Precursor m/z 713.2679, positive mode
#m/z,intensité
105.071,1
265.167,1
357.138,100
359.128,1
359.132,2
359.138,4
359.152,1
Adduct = [2M+H]+
Formula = C18H20N4O2S
Smiles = Cc1ccc(CS(=O)(=O)Cc2nnnn2-c2c(C)cccc2C)cc1
Instrument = Bruker timsTOF Pro 2
Collision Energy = 20 eV
Ccs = 257.3
